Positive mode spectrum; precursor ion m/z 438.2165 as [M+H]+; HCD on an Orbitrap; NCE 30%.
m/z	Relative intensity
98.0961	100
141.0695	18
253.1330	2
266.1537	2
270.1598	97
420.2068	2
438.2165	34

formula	C28H27N3O2
smiles	O=C(Cc1cccc2ccccc12)N1CCC(Cn2nc(-c3ccccc3)ccc2=O)CC1
